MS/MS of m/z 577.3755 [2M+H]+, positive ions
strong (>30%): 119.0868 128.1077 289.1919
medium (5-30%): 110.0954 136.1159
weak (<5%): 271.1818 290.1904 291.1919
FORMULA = C17H24N2O2
FRAGMENTS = 289.1919 C17H25N2O2+, 128.1077 C7H14NO+, 119.0868 C9H11+
SMILES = CCc1ccccc1CNC(=O)NCC1CC2CCC1O2
INSTRUMENT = Bruker timsTOF Pro 2
COLLISION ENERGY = 40 eV
CCS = 247.3
